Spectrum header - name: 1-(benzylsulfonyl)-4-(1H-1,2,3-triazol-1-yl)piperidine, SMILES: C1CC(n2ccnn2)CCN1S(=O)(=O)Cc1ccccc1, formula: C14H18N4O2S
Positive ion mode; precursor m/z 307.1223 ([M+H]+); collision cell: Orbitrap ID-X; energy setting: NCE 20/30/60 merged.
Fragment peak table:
**DOMINANT, above 30% of base peak** 91.054 [C7H7+]
**INTERMEDIATE, 5-30%** 84.080 [C5H10N+]	130.032 [C5H8NOS+]	160.087	174.128	307.122 [C14H19N4O2S+]
**MINOR, below 5%** 55.054 [C4H7+]	56.049 [C3H6N+]	67.054 [C5H7+]	70.040 [C2H4N3+]	173.120	243.160
